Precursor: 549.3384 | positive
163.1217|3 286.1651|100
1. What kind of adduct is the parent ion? [2M+Na]+
2. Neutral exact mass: 263.1746
3. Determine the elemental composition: C13H21N5O
4. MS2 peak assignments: 163.1217 C8H16N2Na+
5. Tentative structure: Cn1ccc(NC(=O)N2CCN(CC3CC3)CC2)n1
6. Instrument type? Bruker timsTOF Pro 2
7. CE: 20 eV
8. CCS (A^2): 252.5
